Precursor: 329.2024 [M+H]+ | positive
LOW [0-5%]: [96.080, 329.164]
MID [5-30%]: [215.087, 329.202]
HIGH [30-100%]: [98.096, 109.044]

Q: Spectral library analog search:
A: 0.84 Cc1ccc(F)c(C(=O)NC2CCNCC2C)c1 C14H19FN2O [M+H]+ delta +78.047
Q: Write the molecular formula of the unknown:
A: C20H25FN2O
Q: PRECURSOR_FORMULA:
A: C20H26FN2O+
Q: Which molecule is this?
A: 1-{2-[(2-fluorobenzyl)oxy]phenyl}-N-(piperidin-4-ylmethyl)methanamine
Q: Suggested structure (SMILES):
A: Fc1ccccc1COc1ccccc1CNCC1CCNCC1
Q: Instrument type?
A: Orbitrap ID-X
Q: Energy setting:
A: NCE 20/30/60 merged
